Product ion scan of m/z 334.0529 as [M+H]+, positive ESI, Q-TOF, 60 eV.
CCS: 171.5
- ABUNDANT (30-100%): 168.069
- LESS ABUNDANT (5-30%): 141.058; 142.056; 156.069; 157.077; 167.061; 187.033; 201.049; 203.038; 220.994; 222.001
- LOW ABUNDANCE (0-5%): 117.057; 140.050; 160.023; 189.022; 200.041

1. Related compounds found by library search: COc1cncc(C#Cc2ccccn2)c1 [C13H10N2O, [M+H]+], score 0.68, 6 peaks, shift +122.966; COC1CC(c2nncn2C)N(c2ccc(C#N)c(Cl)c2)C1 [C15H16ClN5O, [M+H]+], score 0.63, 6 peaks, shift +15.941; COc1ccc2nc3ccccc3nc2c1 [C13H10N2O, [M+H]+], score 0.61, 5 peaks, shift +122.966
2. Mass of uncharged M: 333.0451
3. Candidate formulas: C19H11NO3S (-1.0 ppm), C14H12ClN5OS (+1.5 ppm), C8H13F2N3O7S (+4.2 ppm); 89 CHNOPSFCl formulas within 10 ppm
4. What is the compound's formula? C14H12ClN5OS
5. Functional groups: amide, pyridine, thiophene, aryl chloride
6. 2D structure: n1cccc(NC(=O)C(C)n2cncn2)c1-c1ccc(Cl)s1
